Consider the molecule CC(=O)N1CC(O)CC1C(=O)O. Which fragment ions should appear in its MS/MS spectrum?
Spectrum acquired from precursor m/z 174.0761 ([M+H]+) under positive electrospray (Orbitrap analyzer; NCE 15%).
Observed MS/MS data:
**Strong** 86.060 [C4H8NO+]; 128.070 [C6H10NO2+]; 132.065 [C5H10NO3+]; 174.076 [C7H12NO4+]
**Medium** 156.065 [C7H10NO3+]
**Weak** 68.049 [C4H6N+]
